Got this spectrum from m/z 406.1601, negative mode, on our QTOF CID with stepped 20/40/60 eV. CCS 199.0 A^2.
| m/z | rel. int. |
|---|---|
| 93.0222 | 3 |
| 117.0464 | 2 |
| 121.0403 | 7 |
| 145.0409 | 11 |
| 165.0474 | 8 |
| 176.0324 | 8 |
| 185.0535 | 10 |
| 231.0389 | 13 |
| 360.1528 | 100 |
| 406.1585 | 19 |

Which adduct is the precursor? [M+HCOO]-. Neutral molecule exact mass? 361.1613. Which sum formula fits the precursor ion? C17H23F3N3O5-. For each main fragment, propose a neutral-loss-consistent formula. 360.1528 C16H21F3N3O3-, 231.0389 C9H6F3N2O2-, 185.0535 C8H7F2N2O-, 165.0474 C8H6FN2O-, 145.0409 C8H5N2O-. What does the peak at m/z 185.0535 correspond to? C8H7F2N2O-. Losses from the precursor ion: CH2O2 (formic acid from the adduct) to 360.1528. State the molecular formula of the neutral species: C16H22F3N3O3. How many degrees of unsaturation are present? 6. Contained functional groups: methoxy; urea; pyridine; trifluoromethyl. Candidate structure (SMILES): COC1CCCCC1NC(=O)NCc1ccnc(OCC(F)(F)F)c1.
